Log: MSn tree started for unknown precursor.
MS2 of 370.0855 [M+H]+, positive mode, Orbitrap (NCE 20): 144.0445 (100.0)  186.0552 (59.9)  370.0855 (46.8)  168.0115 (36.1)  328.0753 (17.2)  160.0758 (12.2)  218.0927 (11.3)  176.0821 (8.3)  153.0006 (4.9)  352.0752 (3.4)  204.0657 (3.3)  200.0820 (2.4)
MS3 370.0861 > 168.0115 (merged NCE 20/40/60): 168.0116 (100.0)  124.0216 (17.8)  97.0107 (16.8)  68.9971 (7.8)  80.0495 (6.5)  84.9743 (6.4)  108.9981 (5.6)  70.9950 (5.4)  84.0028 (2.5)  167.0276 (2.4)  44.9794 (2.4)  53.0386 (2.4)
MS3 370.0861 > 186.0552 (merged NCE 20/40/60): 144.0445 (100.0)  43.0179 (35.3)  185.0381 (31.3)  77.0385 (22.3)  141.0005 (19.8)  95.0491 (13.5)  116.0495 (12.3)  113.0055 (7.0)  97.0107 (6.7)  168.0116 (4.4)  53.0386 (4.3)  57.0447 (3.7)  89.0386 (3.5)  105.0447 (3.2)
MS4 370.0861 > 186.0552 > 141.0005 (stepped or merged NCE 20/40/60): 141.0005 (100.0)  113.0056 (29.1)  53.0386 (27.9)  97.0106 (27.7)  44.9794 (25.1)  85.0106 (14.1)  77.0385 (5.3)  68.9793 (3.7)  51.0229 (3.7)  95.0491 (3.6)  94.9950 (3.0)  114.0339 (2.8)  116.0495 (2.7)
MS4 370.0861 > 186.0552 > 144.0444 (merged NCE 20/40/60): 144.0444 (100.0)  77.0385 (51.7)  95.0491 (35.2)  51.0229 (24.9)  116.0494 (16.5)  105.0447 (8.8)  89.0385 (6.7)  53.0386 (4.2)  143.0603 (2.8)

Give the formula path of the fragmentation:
C18H16N3O4S+ -(C11H10N2O2)-> C7H6NO2S+
C18H16N3O4S+ -(C7H8N2O2S)-> C11H8NO2+ -(C2H2O)-> C9H6NO+
{"formula": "C18H15N3O4S", "smiles": "c1cccc(-c2noc(C)c2C(=O)NN=C(C)c2ccc(C(=O)O)s2)c1"}
